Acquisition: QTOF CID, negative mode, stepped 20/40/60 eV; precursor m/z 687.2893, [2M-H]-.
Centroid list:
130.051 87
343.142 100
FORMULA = C17H20N4O4
FRAGMENTS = 130.051 C5H8NO3-
SMILES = CCc1c(NC(=O)N2CCOC(C(=O)O)C2)cnn1-c1ccccc1
